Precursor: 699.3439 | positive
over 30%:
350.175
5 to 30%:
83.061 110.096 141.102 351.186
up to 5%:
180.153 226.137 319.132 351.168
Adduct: [2M+H]+
Formula: C17H24ClN5O
Fragments: 319.132 C16H20ClN4O+; 141.102 C7H13N2O+; 110.096 C7H12N+; 83.061 C4H7N2+
Rdbe: 8
Smiles: CN1CCCC(CNC(=O)c2cc(Cl)cn2C)C1c1cncn1C
Instrument: Bruker timsTOF Pro 2
Collision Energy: stepped 20/40/60 eV
Ccs: 254.8
